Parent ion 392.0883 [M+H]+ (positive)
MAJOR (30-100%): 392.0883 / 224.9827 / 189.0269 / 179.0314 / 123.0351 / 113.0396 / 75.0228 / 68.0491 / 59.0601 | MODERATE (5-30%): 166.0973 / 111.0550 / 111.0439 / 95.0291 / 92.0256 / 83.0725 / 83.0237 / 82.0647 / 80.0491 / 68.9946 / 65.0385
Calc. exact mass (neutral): 391.0814. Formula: C15H16F3N3O4S. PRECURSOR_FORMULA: C15H17F3N3O4S+. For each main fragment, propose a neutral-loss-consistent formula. 224.9827 C7H4F3O3S+; 83.0725 C5H9N+; 82.0647 C5H8N+; 75.0228 C6H3+; 68.0491 C4H6N+. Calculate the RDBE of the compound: 8. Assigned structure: Cc1noc(C2CCCN(S(=O)(=O)c3ccc(OC(F)(F)F)cc3)C2)n1. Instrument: Orbitrap ID-X, MSn scans merged into one pseudo-MS2. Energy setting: stepped or merged NCE 20/40/45/60.
